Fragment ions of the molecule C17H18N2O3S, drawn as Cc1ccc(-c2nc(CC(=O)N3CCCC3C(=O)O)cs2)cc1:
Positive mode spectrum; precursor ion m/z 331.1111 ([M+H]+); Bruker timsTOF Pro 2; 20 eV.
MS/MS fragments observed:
Abundant (30-100%)	234.059,331.112
Less abundant (5-30%)	116.071,188.053,216.048,285.106
Low abundance (0-5%)	70.066
CCS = 177.3
